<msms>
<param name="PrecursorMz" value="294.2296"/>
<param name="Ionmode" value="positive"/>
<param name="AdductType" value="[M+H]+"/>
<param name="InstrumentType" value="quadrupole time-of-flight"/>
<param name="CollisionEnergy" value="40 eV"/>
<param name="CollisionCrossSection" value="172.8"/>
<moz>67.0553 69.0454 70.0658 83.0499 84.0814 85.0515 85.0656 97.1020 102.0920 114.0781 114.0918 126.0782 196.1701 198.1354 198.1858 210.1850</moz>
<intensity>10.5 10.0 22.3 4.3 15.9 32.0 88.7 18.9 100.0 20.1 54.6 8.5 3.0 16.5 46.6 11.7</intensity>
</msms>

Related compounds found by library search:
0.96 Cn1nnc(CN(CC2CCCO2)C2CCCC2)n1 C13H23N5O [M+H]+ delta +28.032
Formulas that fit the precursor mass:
C12H28FN5O2 (-1.3 ppm), C15H27N5O (+2.6 ppm), C14H31NO5 (+7.2 ppm), C12H31N5OS (-8.9 ppm); 6 CHNOPSFCl formulas within 10 ppm
Provide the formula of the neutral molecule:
C15H27N5O
What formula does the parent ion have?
C15H28N5O+
Peak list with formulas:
114.0918 C6H12NO+, 102.0920 C5H12NO+, 85.0656 C5H9O+
Substructures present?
tertiary amine
Output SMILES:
CC1CCC(N(Cc2nnn(C)n2)CC2CCCO2)CC1
